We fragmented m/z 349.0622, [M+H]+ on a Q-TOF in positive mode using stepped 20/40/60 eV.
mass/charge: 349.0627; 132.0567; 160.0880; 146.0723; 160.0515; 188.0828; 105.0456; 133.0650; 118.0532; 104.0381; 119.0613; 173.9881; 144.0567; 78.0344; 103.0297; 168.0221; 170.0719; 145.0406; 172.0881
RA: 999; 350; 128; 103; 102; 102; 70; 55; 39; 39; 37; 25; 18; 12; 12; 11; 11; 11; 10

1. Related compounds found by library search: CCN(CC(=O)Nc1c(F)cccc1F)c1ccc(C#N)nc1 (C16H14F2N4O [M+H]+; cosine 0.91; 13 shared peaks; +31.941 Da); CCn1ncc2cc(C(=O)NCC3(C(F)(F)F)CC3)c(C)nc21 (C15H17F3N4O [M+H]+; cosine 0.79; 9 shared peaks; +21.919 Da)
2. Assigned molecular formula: C16H14Cl2N4O
3. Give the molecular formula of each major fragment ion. 118.0532 C7H6N2+, 105.0456 C6H5N2+
4. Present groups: amide, nitrile, benzene ring, pyridine, aryl chloride
5. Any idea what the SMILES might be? CCN(CC(=O)Nc1c(Cl)cccc1Cl)c1ccc(C#N)nc1
